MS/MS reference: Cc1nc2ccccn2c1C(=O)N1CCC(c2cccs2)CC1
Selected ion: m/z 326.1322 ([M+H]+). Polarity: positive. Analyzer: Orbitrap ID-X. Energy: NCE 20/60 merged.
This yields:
big peaks (> 30 %): 96.0442 [C5H6NO+], 131.0602 [C8H7N2+], 326.1319 [C18H20N3OS+]. mid-size peaks (5–30 %): 119.0602 [C7H7N2+], 159.0551 [C9H7N2O+]. small peaks (≤ 5 %): 78.0338 [C5H4N+], 97.0105 [C5H5S+], 133.0759 [C8H9N2+], 161.0708 [C9H9N2O+].
